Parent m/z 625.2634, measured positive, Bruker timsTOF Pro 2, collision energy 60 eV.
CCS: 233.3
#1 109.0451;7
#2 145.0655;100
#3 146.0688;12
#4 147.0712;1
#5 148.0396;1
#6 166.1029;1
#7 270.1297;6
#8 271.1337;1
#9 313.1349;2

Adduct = [2M+H]+
Formula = C18H17FN2O2
Groups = urea, benzene ring, aryl fluoride
Smiles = CC12CC(NC(=O)N1Cc1ccccc1F)c1ccccc1O2
